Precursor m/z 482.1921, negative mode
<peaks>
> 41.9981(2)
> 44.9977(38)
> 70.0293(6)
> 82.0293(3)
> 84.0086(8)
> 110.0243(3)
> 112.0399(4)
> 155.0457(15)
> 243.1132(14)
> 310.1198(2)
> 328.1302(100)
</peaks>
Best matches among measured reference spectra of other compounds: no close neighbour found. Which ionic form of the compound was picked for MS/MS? [M+HCOO]-. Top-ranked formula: C24H27N3O5. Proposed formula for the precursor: C25H28N3O7-. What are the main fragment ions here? 328.1302 C17H18N3O4-; 243.1132 C14H15N2O2-; 155.0457 C6H7N2O3-; 112.0399 C5H6NO2-; 110.0243 C5H4NO2-; 84.0086 C3H2NO2-; 70.0293 C3H4NO-; 44.9977 CHO2-. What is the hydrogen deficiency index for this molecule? 13. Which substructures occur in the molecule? amide, alcohol, carbamate, benzene ring, pyrrolidine. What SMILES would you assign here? O=C(NCC(=O)N1CCc2ccccc2C1)C1CC(O)CN1C(=O)OCc1ccccc1. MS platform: Orbitrap ID-X. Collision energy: stepped or merged NCE 15/20/60.
